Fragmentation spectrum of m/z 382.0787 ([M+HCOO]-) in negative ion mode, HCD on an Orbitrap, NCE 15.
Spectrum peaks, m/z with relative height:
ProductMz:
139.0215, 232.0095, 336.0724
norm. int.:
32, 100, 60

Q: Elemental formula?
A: C16H19NO3S2
Q: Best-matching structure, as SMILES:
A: c1cccc(CCS(=O)(=O)NCCc2ccc(C(C)=O)s2)c1
